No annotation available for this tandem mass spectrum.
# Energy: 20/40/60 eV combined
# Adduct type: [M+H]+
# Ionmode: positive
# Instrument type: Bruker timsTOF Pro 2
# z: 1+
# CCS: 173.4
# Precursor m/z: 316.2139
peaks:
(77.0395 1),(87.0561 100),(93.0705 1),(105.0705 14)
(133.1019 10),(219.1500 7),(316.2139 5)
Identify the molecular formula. C17H25N5O. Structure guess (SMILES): CCc1nncn1CCNC(=O)NC(C)(C)c1cccc(C)c1.
